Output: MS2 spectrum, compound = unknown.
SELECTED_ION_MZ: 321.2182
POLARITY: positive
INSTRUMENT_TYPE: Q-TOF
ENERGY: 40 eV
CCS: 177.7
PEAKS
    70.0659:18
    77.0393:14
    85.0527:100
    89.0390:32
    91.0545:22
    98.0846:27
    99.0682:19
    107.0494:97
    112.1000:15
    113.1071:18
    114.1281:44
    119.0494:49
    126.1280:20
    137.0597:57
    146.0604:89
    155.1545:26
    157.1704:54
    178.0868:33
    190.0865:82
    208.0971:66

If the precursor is [M+H]+, then M = 321.2182 - 1.0073 = 320.2109 Da.
Entry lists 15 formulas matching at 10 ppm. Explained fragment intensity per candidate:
C11H28N8OS +0.8 ppm, 59%
C18H28N2O3 +2.9 ppm, 100%
C13H29ClN6O +5.6 ppm, 66%
Taking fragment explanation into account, C18H28N2O3 ranks highest (+2.9 ppm; RDBE 6).
Interpretation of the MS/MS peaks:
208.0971 C11H14NO3+, loss of C7H15N
190.0865 C11H12NO2+, loss of C7H17NO
157.1704 C9H21N2+, loss of C9H8O3
146.0604 C9H8NO+, loss of C9H21NO2
137.0597 C8H9O2+, loss of C10H20N2O
119.0494 C8H7O+, loss of C10H22N2O2
114.1281 C7H16N+, loss of C11H13NO3
107.0494 C7H7O+, loss of C11H22N2O2; hydroxybenzyl
85.0527 C4H7NO+, loss of C14H22NO2
Which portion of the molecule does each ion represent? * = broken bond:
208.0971 *CCN(*)C(=O)COc1ccc(CO)cc1
157.1704 *N1CCN(C)CC1CC(C)C
137.0597 *COc1ccc(CO)cc1
119.0494 *COc1ccc(C*)cc1
The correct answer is 2-[4-(hydroxymethyl)phenoxy]-1-[4-methyl-2-(2-methylpropyl)piperazin-1-yl]ethan-1-one, C18H28N2O3, SMILES CC(C)CC1CN(C)CCN1C(=O)COc1ccc(CO)cc1.
